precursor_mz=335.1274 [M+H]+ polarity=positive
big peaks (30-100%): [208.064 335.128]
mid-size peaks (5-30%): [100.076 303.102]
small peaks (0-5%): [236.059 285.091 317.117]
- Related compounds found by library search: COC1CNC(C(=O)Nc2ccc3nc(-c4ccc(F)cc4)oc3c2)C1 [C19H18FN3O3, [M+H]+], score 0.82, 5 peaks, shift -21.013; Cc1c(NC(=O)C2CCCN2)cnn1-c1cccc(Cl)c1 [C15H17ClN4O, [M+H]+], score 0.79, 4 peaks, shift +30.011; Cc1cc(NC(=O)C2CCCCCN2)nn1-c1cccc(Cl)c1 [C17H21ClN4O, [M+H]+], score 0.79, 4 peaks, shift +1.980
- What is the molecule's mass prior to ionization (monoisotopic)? 334.1197
- Possible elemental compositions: C16H19ClN4O2 (+1.4 ppm), C10H19F4N4O2P (+5.8 ppm), C12H25Cl2FN2O3 (-7.5 ppm), C12H23N4O3PS (-8.2 ppm), C13H23ClN4O2S (-8.7 ppm); 74 CHNOPSFCl formulas within 10 ppm
- Best-fit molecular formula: C16H19ClN4O2
- Major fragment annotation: 303.102 C15H16ClN4O+, 285.091 C15H14ClN4+, 236.059 C11H11ClN3O+, 208.064 C10H11ClN3+, 100.076 C5H10NO+
- 2D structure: COC1CNC(C(=O)Nc2cc(C)n(-c3cccc(Cl)c3)n2)C1
- Which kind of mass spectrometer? Bruker timsTOF Pro 2
- Collision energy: 20 eV
- CCS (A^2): 179.0
